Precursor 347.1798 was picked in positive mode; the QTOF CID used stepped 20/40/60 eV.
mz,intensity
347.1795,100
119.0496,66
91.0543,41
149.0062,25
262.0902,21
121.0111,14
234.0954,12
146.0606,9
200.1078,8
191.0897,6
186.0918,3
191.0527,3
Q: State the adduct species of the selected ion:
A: [M+H]+
Q: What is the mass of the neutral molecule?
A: 346.1715
Q: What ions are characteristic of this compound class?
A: 91.0543 = benzyl/tropylium
Q: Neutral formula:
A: C19H26N2O2S
Q: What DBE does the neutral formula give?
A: 8
Q: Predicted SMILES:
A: O=C1NCCCCC1SCc1cccc(C(=O)N2CCCCC2)c1
